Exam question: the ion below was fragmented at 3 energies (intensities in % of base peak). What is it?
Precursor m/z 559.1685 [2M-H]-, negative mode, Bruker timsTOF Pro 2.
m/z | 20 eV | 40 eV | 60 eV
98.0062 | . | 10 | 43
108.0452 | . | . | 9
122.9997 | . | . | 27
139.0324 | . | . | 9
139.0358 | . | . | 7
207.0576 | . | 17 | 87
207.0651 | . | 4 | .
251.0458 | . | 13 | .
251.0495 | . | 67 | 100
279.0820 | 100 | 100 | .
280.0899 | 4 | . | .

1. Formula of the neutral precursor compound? C13H16N2O3S
2. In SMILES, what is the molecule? O=C(NC1(c2nc(C)cs2)CCC1)C1CC1C(=O)O
